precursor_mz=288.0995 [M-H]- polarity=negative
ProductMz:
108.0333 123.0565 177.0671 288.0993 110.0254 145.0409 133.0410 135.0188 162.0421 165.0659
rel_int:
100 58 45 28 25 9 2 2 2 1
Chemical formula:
C14H15N3O4
Structure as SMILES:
COc1ncccc1NC(=O)CCNC(=O)c1ccoc1
Which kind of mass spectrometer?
Bruker timsTOF Pro 2
Which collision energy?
stepped 20/40/60 eV
Collision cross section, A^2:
165.2
